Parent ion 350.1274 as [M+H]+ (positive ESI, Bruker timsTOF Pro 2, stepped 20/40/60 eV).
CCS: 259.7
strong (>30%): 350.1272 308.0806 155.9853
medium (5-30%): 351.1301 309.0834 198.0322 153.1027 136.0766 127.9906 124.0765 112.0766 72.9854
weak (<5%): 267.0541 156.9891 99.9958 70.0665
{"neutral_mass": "349.1193", "precursor_ion": "C17H21ClN3O3+", "fragments": "308.0806 C14H15ClN3O3+, 198.0322 C9H9ClNO2+, 155.9853 C6H3ClNO2+, 153.1027 C8H13N2O+, 136.0766 C8H10NO+, 127.9906 C5H3ClNO+, 124.0765 C7H10NO+, 112.0766 C6H10NO+", "neutral_losses": "C3H6 (propene) to 308.0806", "diagnostic_ions": "70.0665 = pyrrolinium (proline/pyrrolidine immonium)", "formula": "C17H20ClN3O3", "rdbe": "9", "groups": "amide, pyridine, pyrrolidine, aryl chloride", "smiles": "Cc1cc(C2CCCN2C(=O)c2cnc(OC(C)C)c(Cl)c2)on1"}
